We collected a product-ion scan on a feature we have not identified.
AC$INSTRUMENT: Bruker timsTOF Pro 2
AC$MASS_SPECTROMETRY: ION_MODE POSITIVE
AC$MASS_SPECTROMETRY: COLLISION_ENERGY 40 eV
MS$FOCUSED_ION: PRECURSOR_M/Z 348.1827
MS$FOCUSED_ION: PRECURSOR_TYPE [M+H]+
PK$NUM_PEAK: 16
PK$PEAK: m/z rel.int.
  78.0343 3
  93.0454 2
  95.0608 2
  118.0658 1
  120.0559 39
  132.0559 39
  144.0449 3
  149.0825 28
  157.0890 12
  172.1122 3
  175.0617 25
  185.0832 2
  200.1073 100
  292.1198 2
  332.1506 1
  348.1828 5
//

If [M+H]+ is correct, the neutral compound is 348.1827 - 1.0073 = 347.1754 Da.
Searched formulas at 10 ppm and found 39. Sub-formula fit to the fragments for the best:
C17H22FN5O2 -0.9 ppm, 97%
C20H21N5O +2.3 ppm, 98%
C17H25N5OS -7.4 ppm, 97%
Coverage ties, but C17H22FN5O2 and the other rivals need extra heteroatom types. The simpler C20H21N5O is right (+2.3 ppm; RDBE 13).
Product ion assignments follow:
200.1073 C13H14NO+, loss of C7H8N4
175.0617 C8H7N4O+, loss of C12H15N
157.0890 C11H11N+, loss of C9H11N4O
149.0825 C7H9N4+, loss of C13H13NO
132.0559 C7H6N3+, loss of C13H16N2O
120.0559 C6H6N3+, loss of C14H16N2O
The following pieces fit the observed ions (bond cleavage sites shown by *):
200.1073 *C(=O)c1cc2ccc(C(C)(C)C)cc2[nH]1
175.0617 *C(=O)NCc1nnc2ccccn12
149.0825 *NCc1nnc2ccccn12
132.0559 *Cc1nnc2ccccn12
The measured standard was 6-tert-butyl-N-({[1,2,4]triazolo[4,3-a]pyridin-3-yl}methyl)-1H-indole-2-carboxamide (C20H21N5O), SMILES CC(C)(C)c1ccc2cc(C(=O)NCc3nnc4ccccn34)[nH]c2c1.
